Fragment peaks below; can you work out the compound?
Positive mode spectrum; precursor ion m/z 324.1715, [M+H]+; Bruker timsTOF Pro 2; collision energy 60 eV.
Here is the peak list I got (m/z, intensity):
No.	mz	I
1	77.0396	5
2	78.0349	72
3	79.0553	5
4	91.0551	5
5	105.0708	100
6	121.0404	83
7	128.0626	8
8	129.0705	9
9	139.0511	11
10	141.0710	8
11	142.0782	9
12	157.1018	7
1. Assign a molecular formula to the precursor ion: C19H22N3O2+
2. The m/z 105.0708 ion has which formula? C8H9+
3. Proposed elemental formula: C19H21N3O2
4. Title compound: N5-[1-(3-methylphenyl)cyclopentyl]pyridine-2,5-dicarboxamide
5. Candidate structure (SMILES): Cc1cccc(C2(NC(=O)c3ccc(C(N)=O)nc3)CCCC2)c1
